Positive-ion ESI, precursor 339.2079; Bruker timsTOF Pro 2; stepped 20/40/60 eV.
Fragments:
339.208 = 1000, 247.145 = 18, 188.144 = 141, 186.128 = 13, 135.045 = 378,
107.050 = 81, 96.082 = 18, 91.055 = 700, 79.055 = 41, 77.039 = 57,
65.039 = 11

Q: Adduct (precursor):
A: [M+H]+
Q: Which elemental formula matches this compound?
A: C21H26N2O2
Q: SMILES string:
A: Cc1ccc(C(=O)NCC2CCN(Cc3ccccc3)CC2)cc1O
Q: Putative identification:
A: N-[(1-benzylpiperidin-4-yl)methyl]-3-hydroxy-4-methylbenzamide
